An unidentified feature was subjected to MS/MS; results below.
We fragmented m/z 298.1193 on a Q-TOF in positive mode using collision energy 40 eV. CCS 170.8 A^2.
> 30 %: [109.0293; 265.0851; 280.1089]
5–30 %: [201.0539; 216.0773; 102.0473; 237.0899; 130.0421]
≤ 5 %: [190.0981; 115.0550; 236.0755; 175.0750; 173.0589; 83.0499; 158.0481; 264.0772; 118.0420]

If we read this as [M+H]+, the neutral should be 298.1193 - 1.0073 = 297.1120 Da.
Formula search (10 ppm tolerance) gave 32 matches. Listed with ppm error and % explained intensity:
C16H15N3O3 +2.3 ppm, 99%
C12H19F3NO2P +5.0 ppm, 89%
C11H16ClN7O +5.2 ppm, 88%
C10H16N7O2P +5.8 ppm, 90%
C9H12FN9O2 +7.5 ppm, 99%
Tie-break: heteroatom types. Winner C16H15N3O3 (+2.3 ppm, RDBE 11); runner-up C9H12FN9O2 needs more element kinds.
Assigned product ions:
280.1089 C16H14N3O2+, loss of water (H2O)
265.0851 C15H11N3O2+, loss of CH5O
216.0773 C11H10N3O2+, loss of C5H6O
190.0981 C10H12N3O+, loss of C6H4O2
130.0421 C7H4N3+, loss of C9H12O3
109.0293 C6H5O2+, loss of C10H11N3O
For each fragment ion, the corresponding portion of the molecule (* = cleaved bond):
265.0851 *c1ccccc1-c1cc(NC(=O)c2ccoc2C)[nH]n1
216.0773 *C(=O)Nc1cc(-c2ccccc2OC)n[nH]1
190.0981 *Nc1cc(-c2ccccc2OC)n[nH]1
109.0293 *C(=O)c1ccoc1C
What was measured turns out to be c1(-c2ccccc2OC)cc(NC(=O)c2ccoc2C)[nH]n1, i.e. C16H15N3O3.
